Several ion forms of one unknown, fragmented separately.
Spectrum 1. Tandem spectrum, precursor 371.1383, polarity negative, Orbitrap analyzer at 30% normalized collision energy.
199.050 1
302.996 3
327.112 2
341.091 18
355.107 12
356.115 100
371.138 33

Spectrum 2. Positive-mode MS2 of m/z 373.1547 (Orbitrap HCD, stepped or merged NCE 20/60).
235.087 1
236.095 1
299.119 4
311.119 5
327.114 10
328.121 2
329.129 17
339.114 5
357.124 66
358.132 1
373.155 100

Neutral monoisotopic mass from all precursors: 372.1456 from 371.1383 as [M-H]-, 372.1474 from 373.1547 as [M+H]+.
formula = C23H20N2O3
fragments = from the [M-H]- precursor, 356.115 C22H16N2O3-, 355.107 C22H15N2O3-, 341.091 C21H13N2O3-
class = Benzenoids > Benzene and substituted derivatives > Diphenylethers
smiles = COc1cc2nccc(Nc3cccc(Oc4ccccc4)c3)c2cc1OC
